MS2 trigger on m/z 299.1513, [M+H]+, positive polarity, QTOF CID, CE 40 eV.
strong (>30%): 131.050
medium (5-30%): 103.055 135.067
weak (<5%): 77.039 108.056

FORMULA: C16H18N4O2
NAME: 5-[(2S,4R)-1-[(1-benzofuran-3-yl)methyl]-4-methoxypyrrolidin-2-yl]-1H-1,2,4-triazole
SMILES: COC1CC(c2ncn[nH]2)N(Cc2coc3ccccc23)C1
